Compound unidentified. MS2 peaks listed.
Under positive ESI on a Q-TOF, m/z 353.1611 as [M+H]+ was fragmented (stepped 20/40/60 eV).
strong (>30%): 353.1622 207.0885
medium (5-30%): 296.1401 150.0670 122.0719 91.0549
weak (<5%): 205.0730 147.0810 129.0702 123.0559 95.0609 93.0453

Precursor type [M+H]+; M(neutral) = 353.1611 - 1.0073 = 352.1538 Da.
Note: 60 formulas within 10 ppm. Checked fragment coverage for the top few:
C19H20N4O3 +0.8 ppm, 100%
C12H20N10OS -1.1 ppm, 100%
C16H21FN4O4 -2.4 ppm, 100%
C14H21ClN8O +3.2 ppm, 100%
Tied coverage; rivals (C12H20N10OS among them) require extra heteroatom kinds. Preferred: C19H20N4O3, +0.8 ppm, RDBE 12.
Given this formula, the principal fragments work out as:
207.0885 C9H11N4O2+, loss of C10H10O
205.0730 C9H9N4O2+, loss of C10H12O
150.0670 C7H8N3O+, loss of C12H13NO2
91.0549 C7H7+, loss of C12H14N4O3; benzyl/tropylium
Proposed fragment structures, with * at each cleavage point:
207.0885 *Nc1cnc2c(c1)c(=O)n(C)c(=O)n2C
205.0730 *Nc1cnc2c(c1)c(=O)n(C)c(=O)n2C
91.0549 *Cc1ccccc1
Final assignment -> N-{1,3-dimethyl-2,4-dioxo-1H,2H,3H,4H-pyrido[2,3-d]pyrimidin-6-yl}-4-phenylbutanamide, C19H20N4O3, Cn1c(=O)c2cc(NC(=O)CCCc3ccccc3)cnc2n(C)c1=O
